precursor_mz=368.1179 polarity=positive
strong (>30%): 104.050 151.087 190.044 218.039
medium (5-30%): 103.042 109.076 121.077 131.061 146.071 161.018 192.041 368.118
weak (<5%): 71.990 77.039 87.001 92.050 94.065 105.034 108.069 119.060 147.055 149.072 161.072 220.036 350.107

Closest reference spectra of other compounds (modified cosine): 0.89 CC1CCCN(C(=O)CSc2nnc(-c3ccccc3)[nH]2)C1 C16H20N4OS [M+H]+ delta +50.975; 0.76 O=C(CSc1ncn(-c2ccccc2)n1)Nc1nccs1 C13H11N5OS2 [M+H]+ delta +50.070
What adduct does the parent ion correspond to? [M+H]+
Assigned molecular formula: C18H17N5O2S
Assigned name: N-(4-acetamidophenyl)-2-[(5-phenyl-4H-1,2,4-triazol-3-yl)sulfanyl]acetamide
2D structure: CC(=O)Nc1ccc(NC(=O)CSc2nnc(-c3ccccc3)[nH]2)cc1
MS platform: Bruker timsTOF Pro 2
CE: stepped 20/40/60 eV
CCS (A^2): 192.4
